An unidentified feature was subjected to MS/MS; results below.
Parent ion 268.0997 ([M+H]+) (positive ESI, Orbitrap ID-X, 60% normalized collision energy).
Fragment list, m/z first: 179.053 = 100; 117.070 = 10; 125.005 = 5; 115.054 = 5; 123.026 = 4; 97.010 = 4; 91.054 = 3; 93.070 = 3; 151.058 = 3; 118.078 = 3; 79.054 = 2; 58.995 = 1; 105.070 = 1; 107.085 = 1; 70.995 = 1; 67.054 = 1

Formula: C13H17NO3S
Groups: carboxylic acid, amide, thiophene
Smiles: C(CNC(=O)c1cc2c(s1)CCCCC2)C(=O)O
